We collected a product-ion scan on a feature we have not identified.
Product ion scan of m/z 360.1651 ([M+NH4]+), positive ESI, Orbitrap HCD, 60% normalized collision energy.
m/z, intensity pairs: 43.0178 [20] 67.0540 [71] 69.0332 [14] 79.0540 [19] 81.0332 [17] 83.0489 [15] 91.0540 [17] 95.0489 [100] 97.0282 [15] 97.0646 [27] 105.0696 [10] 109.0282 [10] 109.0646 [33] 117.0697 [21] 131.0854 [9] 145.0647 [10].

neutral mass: 342.1315
precursor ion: C16H26NO8+
fragments: 109.0646 C7H9O+; 97.0646 C6H9O+; 95.0489 C6H7O+; 91.0540 C7H7+; 81.0332 C5H5O+; 79.0540 C6H7+; 67.0540 C5H7+; 43.0178 C2H3O+
formula: C16H22O8
rdbe: 6
class: Organic acids and derivatives > Carboxylic acids and derivatives > Tricarboxylic acids and derivatives
groups: ester; lactone; alcohol
smiles: CC(=O)OC(C)C(C=CC(O)C(O)C1CC=CC(=O)O1)OC(C)=O
name: 6-(1,2-Dihydroxy-5,6-diacetoxy-3-heptenyl)-5,6-dihydro-2H-pyran-2-one
